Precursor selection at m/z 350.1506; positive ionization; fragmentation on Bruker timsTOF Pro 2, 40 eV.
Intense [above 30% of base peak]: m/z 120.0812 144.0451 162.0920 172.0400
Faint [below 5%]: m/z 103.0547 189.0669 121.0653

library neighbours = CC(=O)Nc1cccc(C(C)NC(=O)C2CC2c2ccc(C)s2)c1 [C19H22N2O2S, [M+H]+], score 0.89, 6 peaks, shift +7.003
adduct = [M+H]+
candidate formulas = C20H19N3O3 (+2.0 ppm), C11H25ClFN3O6 (+5.0 ppm), C15H19F4N3O2 (+5.7 ppm), C15H25FNO5P (-6.1 ppm), C9H21F2N5O7 (+6.9 ppm); 64 CHNOPSFCl formulas within 10 ppm
formula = C20H19N3O3
fragments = 162.0920 C10H12NO+; 144.0451 C9H6NO+; 120.0812 C8H10N+
smiles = CC(=O)Nc1cccc(C(C)NC(=O)c2cc3ccccc3c(=O)[nH]2)c1
